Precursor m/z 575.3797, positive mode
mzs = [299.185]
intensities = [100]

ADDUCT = [2M+Na]+
FORMULA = C15H24N4O
INSTRUMENT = Bruker timsTOF Pro 2
COLLISION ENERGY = 40 eV
CCS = 245.2
